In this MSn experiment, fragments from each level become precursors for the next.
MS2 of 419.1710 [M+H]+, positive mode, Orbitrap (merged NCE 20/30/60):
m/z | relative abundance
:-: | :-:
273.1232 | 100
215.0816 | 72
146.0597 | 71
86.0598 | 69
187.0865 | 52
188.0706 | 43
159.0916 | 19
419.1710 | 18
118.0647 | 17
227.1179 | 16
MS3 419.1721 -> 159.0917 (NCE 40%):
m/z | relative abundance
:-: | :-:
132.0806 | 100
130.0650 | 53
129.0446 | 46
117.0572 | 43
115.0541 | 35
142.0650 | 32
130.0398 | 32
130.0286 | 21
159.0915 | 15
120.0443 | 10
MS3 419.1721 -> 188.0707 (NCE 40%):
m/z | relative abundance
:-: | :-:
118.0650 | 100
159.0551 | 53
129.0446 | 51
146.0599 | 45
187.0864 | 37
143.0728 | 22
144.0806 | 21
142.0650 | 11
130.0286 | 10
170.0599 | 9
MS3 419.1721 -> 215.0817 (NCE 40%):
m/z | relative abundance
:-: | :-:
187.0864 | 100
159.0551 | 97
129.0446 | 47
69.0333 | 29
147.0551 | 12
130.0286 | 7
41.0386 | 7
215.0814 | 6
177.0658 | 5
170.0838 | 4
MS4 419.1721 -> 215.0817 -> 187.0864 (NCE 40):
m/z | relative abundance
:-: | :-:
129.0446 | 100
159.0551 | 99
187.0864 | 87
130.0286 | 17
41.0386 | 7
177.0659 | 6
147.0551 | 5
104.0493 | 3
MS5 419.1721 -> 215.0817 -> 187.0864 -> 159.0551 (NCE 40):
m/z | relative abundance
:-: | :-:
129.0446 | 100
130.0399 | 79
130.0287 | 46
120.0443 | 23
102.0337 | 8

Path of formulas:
C23H23N4O4+ -(C13H12N2O4)-> C10H11N2+
C23H23N4O4+ -(C12H13N3O2)-> C11H10NO2+
C23H23N4O4+ -(C11H12N2O2)-> C12H11N2O2+ -(CO)-> C11H11N2O+ -(C2H4)-> C9H7N2O+
So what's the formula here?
C23H22N4O4
SMILES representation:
O=C(CCCn1cnc2ccccc2c1=O)NC(Cc1c[nH]c2ccccc12)C(=O)O
